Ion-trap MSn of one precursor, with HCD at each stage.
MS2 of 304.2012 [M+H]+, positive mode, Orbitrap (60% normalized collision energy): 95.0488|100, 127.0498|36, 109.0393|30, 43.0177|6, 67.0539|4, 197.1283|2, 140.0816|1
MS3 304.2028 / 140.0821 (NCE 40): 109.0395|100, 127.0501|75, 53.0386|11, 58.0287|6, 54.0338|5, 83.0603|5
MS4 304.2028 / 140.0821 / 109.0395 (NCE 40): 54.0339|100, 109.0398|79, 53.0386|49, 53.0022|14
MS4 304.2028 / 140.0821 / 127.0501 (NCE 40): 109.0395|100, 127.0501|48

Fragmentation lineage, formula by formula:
C17H26N3O2+, minus C11H16O gives C6H10N3O+, minus CH5N gives C5H5N2O+
{"formula": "C17H25N3O2", "smiles": "CCC(CC)n1nc(C(=O)N(C)Cc2ccc(C)o2)cc1C"}
